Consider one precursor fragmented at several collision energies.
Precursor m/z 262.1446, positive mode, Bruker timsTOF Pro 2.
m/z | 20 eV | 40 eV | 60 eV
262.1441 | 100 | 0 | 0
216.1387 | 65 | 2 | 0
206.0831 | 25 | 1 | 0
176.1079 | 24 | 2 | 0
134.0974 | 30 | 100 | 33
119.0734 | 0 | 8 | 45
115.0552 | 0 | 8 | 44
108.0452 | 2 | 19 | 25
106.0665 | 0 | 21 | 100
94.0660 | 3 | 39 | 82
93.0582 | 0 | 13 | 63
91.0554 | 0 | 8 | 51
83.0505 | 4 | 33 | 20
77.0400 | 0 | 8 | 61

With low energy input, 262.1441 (C15H20NO3+) is the prominent product ion; with high energy input, 106.0665 (C7H8N+) is.
Adduct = [M+H]+
Fragments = 216.1387 C14H18NO+, 206.0831 C11H12NO3+, 176.1079 C11H14NO+, 134.0974 C9H12N+, 119.0734 C8H9N+, 115.0552 C9H7+, 106.0665 C7H8N+, 94.0660 C6H8N+
Formula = C15H19NO3
Smiles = C1(C)CC1C(=O)Nc1ccc(C(C)(C)C(=O)O)cc1
Name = 2-methyl-2-[4-(2-methylcyclopropaneamido)phenyl]propanoic acid
